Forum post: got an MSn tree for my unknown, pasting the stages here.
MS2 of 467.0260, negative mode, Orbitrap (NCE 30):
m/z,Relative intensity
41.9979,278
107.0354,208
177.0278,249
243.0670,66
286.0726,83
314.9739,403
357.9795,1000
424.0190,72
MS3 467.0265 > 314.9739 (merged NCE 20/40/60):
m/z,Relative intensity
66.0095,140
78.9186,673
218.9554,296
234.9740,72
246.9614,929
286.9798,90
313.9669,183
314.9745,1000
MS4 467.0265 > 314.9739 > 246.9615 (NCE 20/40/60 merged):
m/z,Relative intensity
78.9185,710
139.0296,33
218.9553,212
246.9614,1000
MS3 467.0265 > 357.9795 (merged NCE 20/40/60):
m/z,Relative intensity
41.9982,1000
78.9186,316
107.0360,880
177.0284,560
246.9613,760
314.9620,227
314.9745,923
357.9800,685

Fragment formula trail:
C20H13BrFN6O2- -(C7H6F)-> C13H7BrN6O2-
- Adduct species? [M-H]-
- What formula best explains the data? C20H14BrFN6O2
- Top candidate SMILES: Cn1c(=O)[nH]c(=O)c2c1n1c(-c3ccc(Br)cc3)nnc1n2Cc1ccc(F)cc1
